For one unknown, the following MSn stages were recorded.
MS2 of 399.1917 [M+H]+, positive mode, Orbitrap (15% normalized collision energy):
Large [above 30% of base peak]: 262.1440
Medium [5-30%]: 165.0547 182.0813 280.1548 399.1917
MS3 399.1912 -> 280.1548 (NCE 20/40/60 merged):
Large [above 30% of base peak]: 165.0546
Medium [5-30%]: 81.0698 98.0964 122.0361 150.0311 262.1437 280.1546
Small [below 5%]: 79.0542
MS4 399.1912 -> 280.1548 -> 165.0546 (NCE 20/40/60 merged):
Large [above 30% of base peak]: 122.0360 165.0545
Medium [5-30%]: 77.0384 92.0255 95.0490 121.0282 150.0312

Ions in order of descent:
C22H27N2O5+ -(C7H5NO)-> C15H22NO4+ -(C6H13NO)-> C9H9O3+
Q: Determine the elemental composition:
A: C22H26N2O5
Q: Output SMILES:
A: C1(OC(=O)Nc2ccccc2)CCCC(NC(=O)c2cccc(OC)c2OC)C1
